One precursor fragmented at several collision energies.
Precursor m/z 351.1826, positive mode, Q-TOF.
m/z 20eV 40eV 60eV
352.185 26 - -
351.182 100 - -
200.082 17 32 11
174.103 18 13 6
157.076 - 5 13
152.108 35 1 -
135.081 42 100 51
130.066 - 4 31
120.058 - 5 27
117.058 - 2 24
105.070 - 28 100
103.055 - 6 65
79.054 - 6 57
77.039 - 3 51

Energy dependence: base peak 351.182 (C20H23N4O2+) at low CE -> 105.070 (C8H9+) at high CE.
- which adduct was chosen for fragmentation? [M+H]+
- Fragment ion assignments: 200.082 C11H10N3O+; 174.103 C10H12N3+; 157.076 C10H9N2+; 152.108 C9H14NO+; 135.081 C9H11O+; 130.066 C9H8N+; 117.058 C8H7N+; 105.070 C8H9+
- Molecular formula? C20H22N4O2
- What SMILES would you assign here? COc1cccc(CCNC(=O)Nc2nn(C)cc2-c2ccccc2)c1
